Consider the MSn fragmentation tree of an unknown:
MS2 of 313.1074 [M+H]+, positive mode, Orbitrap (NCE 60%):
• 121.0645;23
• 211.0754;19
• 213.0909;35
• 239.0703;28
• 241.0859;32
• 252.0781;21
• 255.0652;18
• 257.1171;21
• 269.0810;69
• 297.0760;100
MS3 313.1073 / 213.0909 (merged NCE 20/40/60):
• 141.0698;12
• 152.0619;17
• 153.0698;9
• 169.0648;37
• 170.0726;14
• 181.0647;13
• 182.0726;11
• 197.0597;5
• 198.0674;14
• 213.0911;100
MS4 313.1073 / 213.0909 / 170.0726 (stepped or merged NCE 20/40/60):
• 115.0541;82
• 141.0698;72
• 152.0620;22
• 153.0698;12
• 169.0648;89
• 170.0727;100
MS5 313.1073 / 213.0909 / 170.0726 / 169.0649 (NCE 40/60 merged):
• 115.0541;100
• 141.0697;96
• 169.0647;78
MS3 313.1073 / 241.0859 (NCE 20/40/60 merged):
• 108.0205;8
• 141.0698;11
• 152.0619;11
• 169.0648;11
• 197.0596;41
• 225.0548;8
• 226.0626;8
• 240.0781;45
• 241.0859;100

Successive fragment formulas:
C18H17O5+, minus C3H4O2 gives C15H13O3+
{"formula": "C18H16O5", "np_class": "Shikimates and Phenylpropanoids; Isoflavonoids; Isoflavones", "name": "4',6,7-Trimethoxyisoflavone", "smiles": "c1(-c2ccc(OC)cc2)coc2cc(OC)c(OC)cc2c1=O", "reported_from": "Myroxylon peruiferum"}
